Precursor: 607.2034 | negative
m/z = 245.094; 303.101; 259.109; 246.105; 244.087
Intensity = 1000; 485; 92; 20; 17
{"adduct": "[2M-H]-", "formula": "C15H16N2O5", "name": "2-[4-(2,4-dimethyl-1,3-oxazole-5-amido)-3-methylphenoxy]acetic acid", "smiles": "Cc1nc(C)c(C(=O)Nc2ccc(OCC(=O)O)cc2C)o1", "instrument": "Bruker timsTOF Pro 2", "collision_energy": "40 eV", "ccs": "227.2"}
